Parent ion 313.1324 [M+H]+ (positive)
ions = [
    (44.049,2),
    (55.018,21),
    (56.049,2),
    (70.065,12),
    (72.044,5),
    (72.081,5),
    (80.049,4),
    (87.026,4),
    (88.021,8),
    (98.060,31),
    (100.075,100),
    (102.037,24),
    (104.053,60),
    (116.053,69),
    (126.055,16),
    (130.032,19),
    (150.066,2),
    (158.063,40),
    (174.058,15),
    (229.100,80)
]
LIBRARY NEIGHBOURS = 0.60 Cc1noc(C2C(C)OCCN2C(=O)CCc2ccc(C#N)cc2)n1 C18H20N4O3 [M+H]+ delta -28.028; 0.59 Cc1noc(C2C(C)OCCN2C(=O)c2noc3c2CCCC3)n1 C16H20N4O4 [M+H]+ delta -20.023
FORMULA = C13H20N4O3S
FRAGMENTS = 229.100 C10H17N2O2S+; 158.063 C7H12NOS+; 116.053 C5H10NS+; 104.053 C4H10NS+; 102.037 C4H8NS+; 100.075 C5H10NO+; 98.060 C5H8NO+; 55.018 C3H3O+
GROUPS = amide, tertiary amine, thioether, morpholine
SMILES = Cc1nnc(CN2CCOC(C(=O)N3CCSCC3)C2)o1
INSTRUMENT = Orbitrap ID-X
COLLISION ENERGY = NCE 60%
